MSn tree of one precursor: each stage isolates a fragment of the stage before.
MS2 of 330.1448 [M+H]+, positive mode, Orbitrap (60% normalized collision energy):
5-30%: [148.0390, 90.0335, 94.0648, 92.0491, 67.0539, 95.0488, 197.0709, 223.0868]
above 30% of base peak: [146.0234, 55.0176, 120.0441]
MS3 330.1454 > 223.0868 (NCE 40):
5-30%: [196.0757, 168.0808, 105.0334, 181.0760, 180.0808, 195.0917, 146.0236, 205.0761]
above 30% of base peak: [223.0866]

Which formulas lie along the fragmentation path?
C17H20N3O4+ -(C3H9NO3)-> C14H11N2O+
{"formula": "C17H19N3O4", "smiles": "CON(C)C(=O)c1ccccc1NC(=O)c1noc2c1CCCC2"}
